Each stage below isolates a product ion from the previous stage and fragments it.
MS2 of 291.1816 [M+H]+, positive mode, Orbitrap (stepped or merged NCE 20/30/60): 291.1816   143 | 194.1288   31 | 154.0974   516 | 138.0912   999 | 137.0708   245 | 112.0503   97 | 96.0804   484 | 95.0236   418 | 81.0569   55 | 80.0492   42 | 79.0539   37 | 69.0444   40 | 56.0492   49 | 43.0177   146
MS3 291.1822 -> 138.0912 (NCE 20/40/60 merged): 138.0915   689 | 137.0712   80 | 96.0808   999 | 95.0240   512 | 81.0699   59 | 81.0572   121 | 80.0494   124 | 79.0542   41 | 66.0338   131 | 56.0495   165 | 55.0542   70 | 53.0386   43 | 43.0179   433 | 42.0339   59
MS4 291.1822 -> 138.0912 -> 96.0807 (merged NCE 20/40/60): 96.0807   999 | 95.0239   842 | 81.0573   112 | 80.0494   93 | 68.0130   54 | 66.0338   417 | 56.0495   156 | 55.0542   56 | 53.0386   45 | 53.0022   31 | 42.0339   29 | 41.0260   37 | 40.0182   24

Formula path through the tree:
C15H23N4O2+ -(C7H11N3O)-> C8H12NO+ -(C2H2O)-> C6H10N+
{"formula": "C15H22N4O2", "smiles": "Cc1noc(C)c1C(C)(C)NC(=O)c1cnn(C(C)C)c1"}
